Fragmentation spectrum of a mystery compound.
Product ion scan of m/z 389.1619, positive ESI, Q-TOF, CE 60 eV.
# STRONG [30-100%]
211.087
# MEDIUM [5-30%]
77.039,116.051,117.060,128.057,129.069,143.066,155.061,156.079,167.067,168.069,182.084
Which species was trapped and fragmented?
[M+H]+
Neutral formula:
C22H20N4O3
Can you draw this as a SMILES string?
NC(=O)C1CN(C(=O)c2cc(C3CC3)nn2-c2ccccc2)c2ccccc2O1
Name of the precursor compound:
4-(3-cyclopropyl-1-phenyl-1H-pyrazole-5-carbonyl)-3,4-dihydro-2H-1,4-benzoxazine-2-carboxamide
